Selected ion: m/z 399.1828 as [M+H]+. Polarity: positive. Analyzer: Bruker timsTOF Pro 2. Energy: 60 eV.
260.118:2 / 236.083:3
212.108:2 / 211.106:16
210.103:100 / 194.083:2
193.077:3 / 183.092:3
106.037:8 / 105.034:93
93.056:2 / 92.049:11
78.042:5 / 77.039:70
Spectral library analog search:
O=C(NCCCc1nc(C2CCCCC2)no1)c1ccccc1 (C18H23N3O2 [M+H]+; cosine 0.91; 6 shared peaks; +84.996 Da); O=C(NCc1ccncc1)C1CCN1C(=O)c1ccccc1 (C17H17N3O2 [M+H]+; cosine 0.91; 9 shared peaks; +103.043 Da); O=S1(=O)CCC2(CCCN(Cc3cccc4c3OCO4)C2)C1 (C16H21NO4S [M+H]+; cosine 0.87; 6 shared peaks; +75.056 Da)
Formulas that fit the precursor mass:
C13H24F6N4O3 (+0.7 ppm), C24H22N4O2 (+3.1 ppm), C9H20F6N10O (+7.4 ppm); 107 CHNOPSFCl formulas within 10 ppm
What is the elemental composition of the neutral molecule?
C24H22N4O2
Product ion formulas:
210.103 C13H12N3+, 105.034 C7H5O+, 77.039 C6H5+
Substructure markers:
105.034 = benzoyl, 77.039 = phenyl
Can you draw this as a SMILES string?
O=C(CCCNC(=O)c1ccccc1)Nc1ccccc1-c1nc2ccccc2[nH]1
